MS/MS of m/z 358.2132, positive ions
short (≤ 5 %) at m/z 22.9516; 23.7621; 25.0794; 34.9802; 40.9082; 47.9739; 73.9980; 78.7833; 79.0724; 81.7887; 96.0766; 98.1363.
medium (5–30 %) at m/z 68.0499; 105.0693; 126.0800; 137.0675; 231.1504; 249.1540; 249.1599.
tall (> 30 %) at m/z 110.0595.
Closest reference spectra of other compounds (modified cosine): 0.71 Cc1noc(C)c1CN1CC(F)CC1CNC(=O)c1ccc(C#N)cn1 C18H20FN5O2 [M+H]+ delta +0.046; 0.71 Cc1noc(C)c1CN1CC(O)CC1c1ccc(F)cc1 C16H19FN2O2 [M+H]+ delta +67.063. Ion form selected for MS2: [M+H]+. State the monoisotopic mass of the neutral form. 357.2052. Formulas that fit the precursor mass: C14H33Cl2N5O (-0.8 ppm), C17H28FN3O4 (-1.3 ppm), C20H27N3O3 (+1.9 ppm), C17H28F5NO (-8.9 ppm); 41 CHNOPSFCl formulas within 10 ppm. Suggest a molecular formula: C20H27N3O3. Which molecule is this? 1-{4-[(3,5-dimethyl-1,2-oxazol-4-yl)methyl]piperazin-1-yl}-2-(2,3-dimethylphenoxy)ethan-1-one. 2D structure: Cc1cccc(OCC(=O)N2CCN(Cc3c(C)noc3C)CC2)c1C. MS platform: Bruker timsTOF Pro 2. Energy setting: 40 eV. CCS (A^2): 252.6.
